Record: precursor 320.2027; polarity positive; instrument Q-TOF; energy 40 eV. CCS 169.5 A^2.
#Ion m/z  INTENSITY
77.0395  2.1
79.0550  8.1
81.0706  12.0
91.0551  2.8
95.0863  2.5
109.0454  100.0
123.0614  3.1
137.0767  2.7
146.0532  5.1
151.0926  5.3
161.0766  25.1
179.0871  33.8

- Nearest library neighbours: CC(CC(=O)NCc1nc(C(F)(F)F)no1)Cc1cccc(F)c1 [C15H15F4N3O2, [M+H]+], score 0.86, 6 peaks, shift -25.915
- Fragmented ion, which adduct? [M+H]+
- Monoisotopic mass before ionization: 319.1948
- Give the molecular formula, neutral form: C19H26FNO2
- Fragment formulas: 179.0871 C11H12FO+; 161.0766 C11H10F+; 109.0454 C7H6F+
- Substructure-indicative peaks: 109.0454 = fluorobenzyl
- What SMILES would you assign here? C=CCC1(NC(=O)CC(C)Cc2cccc(F)c2)CCOCC1
